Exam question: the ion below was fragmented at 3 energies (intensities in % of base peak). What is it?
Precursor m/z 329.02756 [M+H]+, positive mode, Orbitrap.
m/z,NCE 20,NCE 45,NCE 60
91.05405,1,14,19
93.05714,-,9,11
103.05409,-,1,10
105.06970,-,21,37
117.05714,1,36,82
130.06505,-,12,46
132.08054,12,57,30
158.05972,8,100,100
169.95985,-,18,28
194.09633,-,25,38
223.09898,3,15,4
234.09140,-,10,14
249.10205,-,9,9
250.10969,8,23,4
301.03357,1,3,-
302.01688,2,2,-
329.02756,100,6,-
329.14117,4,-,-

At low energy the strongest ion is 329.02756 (C16H14BrN2O+), but at high energy 158.05972 (C10H8NO+) outgrows it.
FORMULA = C16H13BrN2O
SMILES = Cc1ccc(C2C=NN(c3ccc(Br)cc3)C2=O)cc1
